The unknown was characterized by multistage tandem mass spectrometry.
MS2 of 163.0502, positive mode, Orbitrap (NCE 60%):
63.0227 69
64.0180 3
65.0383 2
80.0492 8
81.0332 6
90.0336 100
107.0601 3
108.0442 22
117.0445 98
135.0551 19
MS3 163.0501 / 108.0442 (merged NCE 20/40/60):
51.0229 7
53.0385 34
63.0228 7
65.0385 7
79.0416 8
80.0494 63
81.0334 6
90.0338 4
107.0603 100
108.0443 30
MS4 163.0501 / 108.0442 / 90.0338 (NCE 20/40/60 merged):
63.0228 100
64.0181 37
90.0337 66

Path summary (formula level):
C8H7N2O2+, minus C2HNO gives C6H6NO+, minus H2O gives C6H4N+
- Identify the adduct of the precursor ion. [M+H]+
- Which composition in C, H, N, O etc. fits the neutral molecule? C8H6N2O2
- Elucidated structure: C(=O)(O)c1cc2cccn2cn1
